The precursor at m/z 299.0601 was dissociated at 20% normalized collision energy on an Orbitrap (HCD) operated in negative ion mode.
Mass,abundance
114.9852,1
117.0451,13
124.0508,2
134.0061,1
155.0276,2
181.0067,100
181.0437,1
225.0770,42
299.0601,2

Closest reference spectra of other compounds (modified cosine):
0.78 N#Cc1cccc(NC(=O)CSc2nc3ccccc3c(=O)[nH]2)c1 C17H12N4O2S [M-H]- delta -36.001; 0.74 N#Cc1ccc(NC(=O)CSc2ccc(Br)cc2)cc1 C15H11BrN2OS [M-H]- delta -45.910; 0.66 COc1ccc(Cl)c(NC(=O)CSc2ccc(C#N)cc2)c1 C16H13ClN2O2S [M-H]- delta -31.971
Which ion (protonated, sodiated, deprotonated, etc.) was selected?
[M-H]-
What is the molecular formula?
C14H12N4O2S
Annotated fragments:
181.0067 C7H5N2O2S-; 117.0451 C7H5N2-
Neutral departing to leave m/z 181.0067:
C7H6N2
Can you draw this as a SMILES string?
Cc1cc(=O)nc(SCC(=O)Nc2ccccc2C#N)[nH]1
